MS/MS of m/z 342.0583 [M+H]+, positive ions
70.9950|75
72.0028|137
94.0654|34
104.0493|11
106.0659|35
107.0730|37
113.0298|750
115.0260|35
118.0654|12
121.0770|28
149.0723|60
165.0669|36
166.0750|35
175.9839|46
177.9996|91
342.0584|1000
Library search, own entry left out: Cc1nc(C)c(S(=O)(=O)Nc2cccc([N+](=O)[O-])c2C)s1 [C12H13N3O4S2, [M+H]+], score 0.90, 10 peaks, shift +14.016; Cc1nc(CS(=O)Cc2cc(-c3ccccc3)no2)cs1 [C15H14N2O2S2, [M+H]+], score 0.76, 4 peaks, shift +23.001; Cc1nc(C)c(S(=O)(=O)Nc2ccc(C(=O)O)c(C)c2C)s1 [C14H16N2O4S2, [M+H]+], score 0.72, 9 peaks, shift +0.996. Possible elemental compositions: C10H16NO10P (-0.5 ppm), C13H15N3O4S2 (+1.8 ppm), C15H17Cl2N3S (-2.9 ppm), C8H17ClFNO10 (-4.3 ppm), C17H7N7S (+7.8 ppm); 103 CHNOPSFCl formulas within 10 ppm. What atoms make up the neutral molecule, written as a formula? C13H15N3O4S2. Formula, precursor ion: C13H16N3O4S2+. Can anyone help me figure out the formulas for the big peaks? 177.9996 C5H8NO2S2+; 149.0723 C8H9N2O+; 113.0298 C5H7NS+. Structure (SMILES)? O=[N+]([O-])c1ccc(C)c(NS(=O)(=O)c2sc(C)nc2C)c1C. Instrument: Bruker timsTOF Pro 2. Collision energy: stepped 20/40/60 eV. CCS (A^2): 171.2.
